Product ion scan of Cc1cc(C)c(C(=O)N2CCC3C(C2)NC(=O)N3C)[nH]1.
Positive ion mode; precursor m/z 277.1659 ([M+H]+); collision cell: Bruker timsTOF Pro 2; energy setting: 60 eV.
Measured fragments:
{"productMz": [65.0397, 67.0544, 69.0565, 70.0647, 77.0389, 80.0493, 82.0653, 93.0577, 94.0647, 96.0433, 111.0524, 111.1018, 122.0602], "intensity": [0.03, 0.30, 0.02, 0.07, 0.21, 0.06, 0.18, 0.07, 0.52, 0.02, 0.03, 0.02, 1.00], "label": ["C5H5+", "C5H7+", "C4H7N+", "C4H8N+", "C6H5+", "C5H6N+", "C5H8N+", "C6H7N+", "C6H8N+", "C5H6NO+", "", "", "C7H8NO+"]}
